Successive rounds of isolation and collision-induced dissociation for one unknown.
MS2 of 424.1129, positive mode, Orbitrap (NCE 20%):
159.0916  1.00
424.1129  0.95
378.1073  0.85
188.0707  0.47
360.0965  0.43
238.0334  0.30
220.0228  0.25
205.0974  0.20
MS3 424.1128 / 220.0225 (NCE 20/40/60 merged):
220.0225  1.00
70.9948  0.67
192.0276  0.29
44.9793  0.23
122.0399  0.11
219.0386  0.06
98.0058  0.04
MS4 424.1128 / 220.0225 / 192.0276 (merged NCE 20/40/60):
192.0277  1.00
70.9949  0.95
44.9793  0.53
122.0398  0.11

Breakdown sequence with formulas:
C22H19FN3O3S+, minus C11H12N2O2 gives C11H7FNOS+, minus CO gives C10H7FNS+
1. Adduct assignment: [M+H]+
2. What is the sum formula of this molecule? C22H18FN3O3S
3. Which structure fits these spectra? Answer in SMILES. O=C(Cc1csc(-c2ccc(F)cc2)n1)NC(Cc1c[nH]c2ccccc12)C(=O)O
